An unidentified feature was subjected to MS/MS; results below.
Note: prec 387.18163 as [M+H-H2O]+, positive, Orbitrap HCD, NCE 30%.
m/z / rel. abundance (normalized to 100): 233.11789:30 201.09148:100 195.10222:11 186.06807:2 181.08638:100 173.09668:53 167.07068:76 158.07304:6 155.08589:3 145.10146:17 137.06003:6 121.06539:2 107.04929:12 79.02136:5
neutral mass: 404.1835
formula: C22H28O7
np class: Shikimates and Phenylpropanoids / Lignans / Furanoid lignans
groups: phenol, methoxy, benzene ring
smiles: COc1cc(C2OC(c3cc(OC)c(O)c(OC)c3)C(C)C2C)cc(OC)c1O
name: Fragransin B2
